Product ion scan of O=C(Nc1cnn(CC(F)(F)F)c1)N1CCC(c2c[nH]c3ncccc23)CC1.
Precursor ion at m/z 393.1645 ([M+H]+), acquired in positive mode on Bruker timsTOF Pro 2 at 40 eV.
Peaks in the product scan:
s over 30%: [202.1344 [C12H16N3+]]
m 5 to 30%: [121.0759 / 192.0381 [C6H5F3N3O+] / 120.0684 / 119.0607 [C7H7N2+] / 147.0917 [C9H11N2+] / 200.0819 [C11H10N3O+] / 84.0808 [C5H10N+] / 82.0651 [C5H8N+] / 228.1129 [C13H14N3O+]]
w up to 5%: [185.1072 [C12H13N2+] / 145.0765 [C9H9N2+] / 183.0920 [C12H11N2+] / 133.0765 [C8H9N2+] / 173.1081 / 159.0919 [C10H11N2+]]
CCS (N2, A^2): 176.2
